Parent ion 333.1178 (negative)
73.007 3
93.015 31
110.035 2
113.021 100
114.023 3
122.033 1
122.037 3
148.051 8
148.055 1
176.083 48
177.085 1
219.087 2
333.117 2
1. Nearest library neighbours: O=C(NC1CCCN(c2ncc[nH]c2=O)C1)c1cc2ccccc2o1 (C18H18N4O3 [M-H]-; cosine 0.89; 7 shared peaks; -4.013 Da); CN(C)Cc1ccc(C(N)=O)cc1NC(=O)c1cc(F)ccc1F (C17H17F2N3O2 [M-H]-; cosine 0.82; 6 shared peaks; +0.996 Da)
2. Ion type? [M-H]-
3. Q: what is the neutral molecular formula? C16H16F2N4O2
4. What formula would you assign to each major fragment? 176.083 C9H10N3O-, 113.021 C6H3F2-, 93.015 C6H2F-
5. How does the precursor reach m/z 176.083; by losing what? C7H5F2NO
6. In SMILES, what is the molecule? O=C(NC1CCCN(c2ncc[nH]c2=O)C1)c1cccc(F)c1F
7. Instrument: Bruker timsTOF Pro 2
8. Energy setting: 40 eV
9. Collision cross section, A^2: 174.9
